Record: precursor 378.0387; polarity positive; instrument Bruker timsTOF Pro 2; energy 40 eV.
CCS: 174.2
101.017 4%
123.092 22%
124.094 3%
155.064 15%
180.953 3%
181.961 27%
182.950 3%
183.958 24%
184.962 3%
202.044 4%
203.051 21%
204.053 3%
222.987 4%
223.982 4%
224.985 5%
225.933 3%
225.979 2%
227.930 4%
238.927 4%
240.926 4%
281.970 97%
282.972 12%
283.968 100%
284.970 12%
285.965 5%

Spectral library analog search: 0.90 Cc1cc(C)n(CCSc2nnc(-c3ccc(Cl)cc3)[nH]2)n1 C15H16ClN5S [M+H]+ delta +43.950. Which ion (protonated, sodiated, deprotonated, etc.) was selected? [M+H]+. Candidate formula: C15H16BrN5S. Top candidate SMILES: Cc1cc(C)n(CCSc2nnc(-c3ccccc3Br)[nH]2)n1.
